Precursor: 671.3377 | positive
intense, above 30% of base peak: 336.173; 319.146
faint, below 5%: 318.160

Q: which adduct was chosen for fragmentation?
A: [2M+H]+
Q: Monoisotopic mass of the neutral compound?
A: 335.1645
Q: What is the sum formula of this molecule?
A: C17H22FN3O3
Q: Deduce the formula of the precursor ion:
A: C34H45F2N6O6+
Q: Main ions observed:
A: 319.146 C17H20FN2O3+
Q: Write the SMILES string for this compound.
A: c1cc(C(=O)N2CCC(CC3OCCC3C(N)=O)CC2)c(F)cn1
Q: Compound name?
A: (2R,3R)-2-{[1-(3-fluoropyridine-4-carbonyl)piperidin-4-yl]methyl}oxolane-3-carboxamide
Q: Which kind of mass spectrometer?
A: Bruker timsTOF Pro 2
Q: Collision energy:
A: 40 eV
Q: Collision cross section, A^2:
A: 254.9
